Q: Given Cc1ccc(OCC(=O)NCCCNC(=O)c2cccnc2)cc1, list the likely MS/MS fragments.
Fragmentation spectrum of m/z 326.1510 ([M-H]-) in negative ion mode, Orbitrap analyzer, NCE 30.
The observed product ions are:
mass: 42.009 107.049 122.024 164.071 268.145
Abund: 119 105 93 128 999
assignment: - - - - [C16H18N3O-]
